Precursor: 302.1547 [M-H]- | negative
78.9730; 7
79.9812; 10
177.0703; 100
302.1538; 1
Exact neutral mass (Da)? 303.1617
Which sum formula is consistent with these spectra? C13H25N3O3S
Name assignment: N-(hex-5-en-3-yl)-4-(sulfamoylmethyl)piperidine-1-carboxamide
Enter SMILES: C=CCC(CC)NC(=O)N1CCC(CS(N)(=O)=O)CC1
Instrument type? Bruker timsTOF Pro 2
Energy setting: 20/40/60 eV combined
Collision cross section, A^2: 179.5
